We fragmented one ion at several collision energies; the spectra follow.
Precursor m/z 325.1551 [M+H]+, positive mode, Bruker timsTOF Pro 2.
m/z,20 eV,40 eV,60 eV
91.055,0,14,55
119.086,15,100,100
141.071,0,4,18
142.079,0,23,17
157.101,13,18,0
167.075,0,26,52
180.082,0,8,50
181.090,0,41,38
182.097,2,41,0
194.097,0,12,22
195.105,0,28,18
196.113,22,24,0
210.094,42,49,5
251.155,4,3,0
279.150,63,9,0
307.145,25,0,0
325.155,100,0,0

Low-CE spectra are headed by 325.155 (C19H21N2O3+); high-CE spectra are headed by 119.086 (C9H11+).
1. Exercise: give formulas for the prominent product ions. 307.145 C19H19N2O2+, 279.150 C18H19N2O+, 182.097 C13H12N+, 167.075 C12H9N+, 157.101 C12H13+, 142.079 C11H10+, 141.071 C11H9+, 119.086 C9H11+
2. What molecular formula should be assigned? C19H20N2O3
3. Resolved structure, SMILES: Cc1ccc(CN(C(=O)c2cc(C(=O)O)ccn2)C2CC2)cc1C
